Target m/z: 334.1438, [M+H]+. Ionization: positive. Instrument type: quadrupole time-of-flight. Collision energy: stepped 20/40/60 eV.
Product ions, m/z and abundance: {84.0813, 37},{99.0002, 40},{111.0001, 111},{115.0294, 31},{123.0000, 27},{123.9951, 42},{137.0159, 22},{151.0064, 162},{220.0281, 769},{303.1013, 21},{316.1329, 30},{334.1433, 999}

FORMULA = C16H20ClN5O
SMILES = CNCC1CCN(C(=O)c2nn(-c3cccc(Cl)c3)nc2C)C1
NAME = ({1-[2-(3-chlorophenyl)-5-methyl-2H-1,2,3-triazole-4-carbonyl]pyrrolidin-3-yl}methyl)(methyl)amine
